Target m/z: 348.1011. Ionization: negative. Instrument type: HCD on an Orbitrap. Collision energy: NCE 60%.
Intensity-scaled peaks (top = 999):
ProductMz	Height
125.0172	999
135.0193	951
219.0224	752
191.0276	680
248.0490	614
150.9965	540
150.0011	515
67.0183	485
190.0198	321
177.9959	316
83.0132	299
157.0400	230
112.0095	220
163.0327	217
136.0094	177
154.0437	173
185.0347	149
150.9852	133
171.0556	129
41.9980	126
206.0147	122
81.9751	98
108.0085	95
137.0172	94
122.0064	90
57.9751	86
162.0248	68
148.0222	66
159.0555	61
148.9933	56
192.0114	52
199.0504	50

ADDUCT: [M-H]-
FRAGMENTS: 248.0490 C11H10N3O2S-, 219.0224 C10H7N2O2S-, 191.0276 C9H7N2OS-, 150.9965 C6H3N2OS-, 125.0172 C5H5N2S-
FORMULA: C16H19N3O4S
SMILES: CC(C)(C)OC(=O)N1CCc2nc(NC(=O)c3ccoc3)sc2C1
